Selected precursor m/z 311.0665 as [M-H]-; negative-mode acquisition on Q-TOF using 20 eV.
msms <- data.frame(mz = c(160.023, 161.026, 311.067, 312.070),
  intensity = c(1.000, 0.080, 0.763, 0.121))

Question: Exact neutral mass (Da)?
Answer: 312.0733
Question: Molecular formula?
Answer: C17H13FN2OS
Question: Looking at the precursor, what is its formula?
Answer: C17H12FN2OS-
Question: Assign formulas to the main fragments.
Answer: 160.023 C9H6NS-
Question: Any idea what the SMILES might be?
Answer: c1sc(CNC(=O)c2ccc(F)cc2)nc1-c1ccccc1
Question: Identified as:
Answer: 4-fluoro-N-[(4-phenyl-1,3-thiazol-2-yl)methyl]benzamide
